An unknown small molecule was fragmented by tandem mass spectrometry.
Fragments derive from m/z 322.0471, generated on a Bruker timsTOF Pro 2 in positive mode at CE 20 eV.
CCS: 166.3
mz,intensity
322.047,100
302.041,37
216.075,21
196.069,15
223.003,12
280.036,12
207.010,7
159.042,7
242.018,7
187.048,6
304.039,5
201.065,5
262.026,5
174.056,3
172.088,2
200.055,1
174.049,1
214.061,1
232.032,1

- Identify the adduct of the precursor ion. [M+H]+
- What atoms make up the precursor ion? C11H11F3N3O3S+
- So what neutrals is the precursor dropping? FH (hydrogen fluoride) to 302.041
- Which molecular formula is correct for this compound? C11H10F3N3O3S
- Structure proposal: Cc1nc(NS(=O)(=O)c2ccc(C)c(C(F)(F)F)c2)no1
- Compound: 4-methyl-N-(5-methyl-1,2,4-oxadiazol-3-yl)-3-(trifluoromethyl)benzene-1-sulfonamide
